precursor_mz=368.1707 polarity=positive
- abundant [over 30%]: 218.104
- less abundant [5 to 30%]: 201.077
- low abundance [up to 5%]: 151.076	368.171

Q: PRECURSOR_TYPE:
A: [M+H]+
Q: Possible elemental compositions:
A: C19H29NO2S2 (-1.5 ppm), C12H26FN7OS2 (+2.7 ppm), C19H21N5O3 (-2.8 ppm), C17H26N3O4P (-7.3 ppm); 57 CHNOPSFCl formulas within 10 ppm
Q: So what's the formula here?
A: C19H21N5O3
Q: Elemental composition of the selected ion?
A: C19H22N5O3+
Q: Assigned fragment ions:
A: 218.104 C10H12N5O+, 201.077 C10H9N4O+, 151.076 C9H11O2+
Q: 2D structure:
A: CC(CO)(NC(=O)Nc1ccn(Cc2ccccn2)n1)c1cccc(O)c1
Q: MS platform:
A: Bruker timsTOF Pro 2
Q: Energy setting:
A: 20 eV
Q: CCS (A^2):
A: 187.7
